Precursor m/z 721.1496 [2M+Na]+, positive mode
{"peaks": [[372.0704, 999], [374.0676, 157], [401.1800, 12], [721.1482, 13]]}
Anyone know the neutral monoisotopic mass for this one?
349.0806
Formula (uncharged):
C17H19NO3S2
Determine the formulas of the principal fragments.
372.0704 C17H19NNaO3S2+
Which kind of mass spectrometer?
Bruker timsTOF Pro 2
CE:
20/40/60 eV combined
Collision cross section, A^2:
254.1
